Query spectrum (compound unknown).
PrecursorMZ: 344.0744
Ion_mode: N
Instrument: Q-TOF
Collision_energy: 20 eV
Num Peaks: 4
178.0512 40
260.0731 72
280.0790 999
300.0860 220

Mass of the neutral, [M-H]- basis: 344.0744 + 1.0073 = 345.0817 Da
Formula: C15H14F3NO5, -2.1 ppm, RDBE 8 (one of 86 candidates at 10 ppm).
Reading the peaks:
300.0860 C14H13F3NO3-, loss of carbon dioxide (CO2)
280.0790 C14H12F2NO3-, loss of CHFO2
260.0731 C14H11FNO3-, loss of CH2F2O2
178.0512 C9H8NO3-, loss of C6H5F3O2
Record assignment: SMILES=O=C(c1ccc2c(c1)OCCO2)N1CCC(C(=O)O)(C(F)(F)F)C1; formula=C15H14F3NO5
